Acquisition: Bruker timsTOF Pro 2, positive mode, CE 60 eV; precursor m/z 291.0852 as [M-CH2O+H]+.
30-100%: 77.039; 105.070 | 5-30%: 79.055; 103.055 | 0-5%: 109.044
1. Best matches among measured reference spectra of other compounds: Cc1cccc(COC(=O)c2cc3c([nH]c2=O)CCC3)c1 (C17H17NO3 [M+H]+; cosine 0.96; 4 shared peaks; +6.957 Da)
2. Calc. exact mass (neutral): 320.0882
3. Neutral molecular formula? C17H17FO3S
4. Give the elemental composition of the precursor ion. C16H16FO2S+
5. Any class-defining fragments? 109.044 = fluorobenzyl
6. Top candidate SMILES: Cc1ccc(CS(=O)Cc2cc(F)cc3c2OCOC3)cc1
